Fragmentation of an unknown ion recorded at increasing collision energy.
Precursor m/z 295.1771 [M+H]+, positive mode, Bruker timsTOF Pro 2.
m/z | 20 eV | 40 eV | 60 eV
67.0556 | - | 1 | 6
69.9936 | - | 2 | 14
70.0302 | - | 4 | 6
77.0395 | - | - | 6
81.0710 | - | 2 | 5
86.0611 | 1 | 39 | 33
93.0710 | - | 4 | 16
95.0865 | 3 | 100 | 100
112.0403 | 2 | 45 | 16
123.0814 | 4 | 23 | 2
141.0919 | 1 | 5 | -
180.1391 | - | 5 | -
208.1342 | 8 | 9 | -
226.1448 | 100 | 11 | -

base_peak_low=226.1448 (C12H20NO3+); base_peak_high=95.0865 (C7H11+)
Identify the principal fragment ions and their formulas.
226.1448 C12H20NO3+, 123.0814 C8H11O+, 112.0403 C5H6NO2+, 95.0865 C7H11+, 93.0710 C7H9+, 86.0611 C4H8NO+
Elemental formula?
C14H22N4O3
Candidate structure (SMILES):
O=C(CCCn1cncn1)NC1CCCCCC1C(=O)O
